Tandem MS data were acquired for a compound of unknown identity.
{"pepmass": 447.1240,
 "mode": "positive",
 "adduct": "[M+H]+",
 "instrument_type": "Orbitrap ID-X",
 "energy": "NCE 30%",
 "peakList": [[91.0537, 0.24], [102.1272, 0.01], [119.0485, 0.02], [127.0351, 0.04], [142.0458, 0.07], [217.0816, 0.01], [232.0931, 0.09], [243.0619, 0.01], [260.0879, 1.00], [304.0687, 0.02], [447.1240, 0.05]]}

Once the [M+H]+ adduct is accounted for, M = 447.1240 - 1.0073 = 446.1167 Da.
Taking C22H15F5N4O from the 158 candidates at 5 ppm (+0.3 ppm error, RDBE 15).
Fragment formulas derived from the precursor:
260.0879 C15H12F2NO+, loss of C7H4F3N3
232.0931 C14H12F2N+, loss of C8H4F3N3O
142.0458 C7H6F2N+, loss of C15H10F3N3O
127.0351 C7H5F2+, loss of C15H11F3N4O
91.0537 C7H7+, loss of C15H9F5N4O; benzyl/tropylium
Assigned: N-[(2,4-DIFLUOROPHENYL)METHYL]-4-{[2-(TRIFLUOROMETHYL)-3H-IMIDAZO[4,5-B]PYRIDIN-3-YL]METHYL}BENZAMIDE / C22H15F5N4O / O=C(NCc1ccc(F)cc1F)c1ccc(Cn2c(C(F)(F)F)nc3cccnc32)cc1
